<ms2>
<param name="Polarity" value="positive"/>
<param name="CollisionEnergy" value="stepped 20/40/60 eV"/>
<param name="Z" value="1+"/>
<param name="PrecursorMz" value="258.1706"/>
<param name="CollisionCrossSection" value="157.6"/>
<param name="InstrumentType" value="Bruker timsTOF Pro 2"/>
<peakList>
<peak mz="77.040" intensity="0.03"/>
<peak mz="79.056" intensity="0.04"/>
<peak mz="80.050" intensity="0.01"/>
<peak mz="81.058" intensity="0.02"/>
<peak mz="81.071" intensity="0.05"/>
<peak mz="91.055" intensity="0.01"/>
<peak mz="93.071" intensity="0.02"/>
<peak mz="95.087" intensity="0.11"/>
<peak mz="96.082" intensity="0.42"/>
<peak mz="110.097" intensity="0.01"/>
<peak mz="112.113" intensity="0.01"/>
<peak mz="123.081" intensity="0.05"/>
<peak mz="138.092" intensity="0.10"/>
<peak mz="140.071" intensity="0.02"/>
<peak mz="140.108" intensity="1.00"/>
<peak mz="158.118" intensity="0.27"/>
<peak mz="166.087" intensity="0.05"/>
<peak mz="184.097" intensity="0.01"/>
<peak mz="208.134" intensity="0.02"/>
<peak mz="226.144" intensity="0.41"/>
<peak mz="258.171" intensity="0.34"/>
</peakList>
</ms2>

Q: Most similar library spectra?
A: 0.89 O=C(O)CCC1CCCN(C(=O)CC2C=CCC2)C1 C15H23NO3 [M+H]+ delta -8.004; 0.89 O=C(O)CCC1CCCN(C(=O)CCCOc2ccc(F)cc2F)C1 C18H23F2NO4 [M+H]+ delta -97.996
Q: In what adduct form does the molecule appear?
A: [M+H]+
Q: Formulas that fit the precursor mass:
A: C13H23NO4 (+2.4 ppm), C14H19N5 (-2.8 ppm), C14H24FNS (+7.7 ppm); 5 CHNOPSFCl formulas within 10 ppm
Q: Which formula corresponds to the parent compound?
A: C13H23NO4
Q: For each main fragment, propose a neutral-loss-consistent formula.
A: 226.144 C12H20NO3+; 140.108 C8H14NO+; 96.082 C6H10N+
Q: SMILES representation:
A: O=C(CC(C)OC)N1CCCC(CCC(=O)O)C1
